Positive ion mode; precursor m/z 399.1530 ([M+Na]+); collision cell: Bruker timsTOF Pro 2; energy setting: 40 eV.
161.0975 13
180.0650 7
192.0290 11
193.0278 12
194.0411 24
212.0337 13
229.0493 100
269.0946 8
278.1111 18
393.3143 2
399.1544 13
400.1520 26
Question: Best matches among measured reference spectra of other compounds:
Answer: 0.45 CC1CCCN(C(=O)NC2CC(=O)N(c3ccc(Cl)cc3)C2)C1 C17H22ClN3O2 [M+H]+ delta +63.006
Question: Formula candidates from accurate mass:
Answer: C19H24N2O6 (+0.9 ppm), C17H24ClF3N4 (-1.0 ppm), C21H29O2PS (+3.2 ppm), C10H27ClFN8O2P (-7.8 ppm), C16H25F5O4 (-9.4 ppm); 97 CHNOPSFCl formulas within 10 ppm
Question: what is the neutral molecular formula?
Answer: C19H24N2O6
Question: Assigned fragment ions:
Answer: 229.0493 C13H9O4+, 161.0975 C11H13O+
Question: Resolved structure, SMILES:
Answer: COc1c(C)c2c(c(O)c1CC=C(C)CCC(=O)NCC(N)=O)C(=O)OC2
